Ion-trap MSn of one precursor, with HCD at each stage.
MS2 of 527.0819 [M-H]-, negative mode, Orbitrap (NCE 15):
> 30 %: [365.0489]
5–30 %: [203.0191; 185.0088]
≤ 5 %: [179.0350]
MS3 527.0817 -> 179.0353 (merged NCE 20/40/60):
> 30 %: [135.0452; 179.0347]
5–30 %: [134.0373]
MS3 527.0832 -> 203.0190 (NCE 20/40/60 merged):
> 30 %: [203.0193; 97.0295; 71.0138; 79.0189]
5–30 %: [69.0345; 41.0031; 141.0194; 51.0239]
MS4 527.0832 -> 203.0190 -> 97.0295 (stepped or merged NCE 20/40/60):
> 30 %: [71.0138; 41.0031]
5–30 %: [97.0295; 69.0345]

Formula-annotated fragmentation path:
C25H19O13- -(C16H12O9)-> C9H7O4-
C25H19O13- -(C18H12O6)-> C7H7O7- -(C2H2O5)-> C5H5O2-
{"formula": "C25H20O13", "smiles": "c1(O)cc(C=CC(=O)OC2C(OC(=O)C=Cc3ccc(O)c(O)c3)C=C(C(=O)O)OC2C(=O)O)ccc1O", "name": "(2S,3R,4R)-3,4-bis[[(E)-3-(3,4-dihydroxyphenyl)prop-2-enoyl]oxy]-3,4-dihydro-2H-pyran-2,6-dicarboxylic acid", "reported_from": "Ipomoea batatas"}
